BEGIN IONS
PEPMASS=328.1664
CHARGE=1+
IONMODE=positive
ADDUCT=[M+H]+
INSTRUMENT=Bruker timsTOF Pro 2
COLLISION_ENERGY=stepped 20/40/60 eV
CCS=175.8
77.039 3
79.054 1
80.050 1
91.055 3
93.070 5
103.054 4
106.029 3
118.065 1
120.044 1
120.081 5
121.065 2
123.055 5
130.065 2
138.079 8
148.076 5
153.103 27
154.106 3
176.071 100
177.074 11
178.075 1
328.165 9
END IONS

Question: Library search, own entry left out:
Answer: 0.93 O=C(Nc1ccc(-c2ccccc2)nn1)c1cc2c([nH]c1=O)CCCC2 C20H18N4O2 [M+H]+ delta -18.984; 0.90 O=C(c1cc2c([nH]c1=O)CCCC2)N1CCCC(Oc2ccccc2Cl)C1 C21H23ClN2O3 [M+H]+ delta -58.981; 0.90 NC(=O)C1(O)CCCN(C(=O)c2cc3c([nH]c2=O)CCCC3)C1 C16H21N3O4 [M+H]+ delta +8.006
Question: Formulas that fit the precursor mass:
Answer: C15H22FN3O4 (-1.0 ppm), C18H21N3O3 (+2.5 ppm), C18H24ClF2N (+7.9 ppm), C11H26N3O6P (+9.8 ppm); 36 CHNOPSFCl formulas within 10 ppm
Question: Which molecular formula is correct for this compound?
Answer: C18H21N3O3
Question: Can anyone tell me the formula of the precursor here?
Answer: C18H22N3O3+
Question: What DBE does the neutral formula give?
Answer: 10
Question: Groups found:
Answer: amide; methoxy; pyridine
Question: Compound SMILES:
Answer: CCN(C(=O)c1cc2c([nH]c1=O)CCCC2)c1ccc(OC)nc1
